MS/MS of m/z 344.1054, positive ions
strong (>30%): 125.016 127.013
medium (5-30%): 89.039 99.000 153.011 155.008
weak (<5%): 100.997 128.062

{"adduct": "[M+H]+", "neutral_mass": "343.0975", "candidate_formulas": "C19H18ClNO3 (+1.8 ppm), C9H16ClF2N7O3 (+2.9 ppm), C11H23Cl2N5OS (-5.6 ppm), C14H24ClF2NS2 (-7.4 ppm); 79 CHNOPSFCl formulas within 10 ppm", "formula": "C19H18ClNO3", "fragments": "153.011 C8H6ClO+; 125.016 C7H6Cl+; 89.039 C7H5+", "smiles": "Cc1c(Cl)cccc1C(=O)N1CC(C(=O)O)C(c2ccccc2)C1", "instrument": "Bruker timsTOF Pro 2", "collision_energy": "60 eV", "ccs": "178.9"}
